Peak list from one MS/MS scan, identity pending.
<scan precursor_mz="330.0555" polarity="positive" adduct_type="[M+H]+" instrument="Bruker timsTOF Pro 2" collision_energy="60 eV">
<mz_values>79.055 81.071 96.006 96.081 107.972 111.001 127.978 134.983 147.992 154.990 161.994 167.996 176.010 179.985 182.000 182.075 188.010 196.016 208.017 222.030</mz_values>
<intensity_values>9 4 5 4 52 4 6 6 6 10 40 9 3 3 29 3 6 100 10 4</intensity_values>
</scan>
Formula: C10H14F3N3O2S2
Groups: sulfone; trifluoromethyl
Smiles: FC(F)(F)c1nsc(N2CCCC(S(C)(=O)=O)CC2)n1
Name: 4-methanesulfonyl-1-[3-(trifluoromethyl)-1,2,4-thiadiazol-5-yl]azepane
